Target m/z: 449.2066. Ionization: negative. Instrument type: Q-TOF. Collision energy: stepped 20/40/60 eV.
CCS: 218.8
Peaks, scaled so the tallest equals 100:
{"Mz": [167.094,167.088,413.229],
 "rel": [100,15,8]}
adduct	[M+Cl]-
formula	C21H30N6O3
neutral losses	ClH (hydrogen chloride) to 413.229
smiles	CCCN(CCC)C(=O)c1ccc(NC(=O)N2CCC(c3nc(=O)[nH][nH]3)CC2)cc1
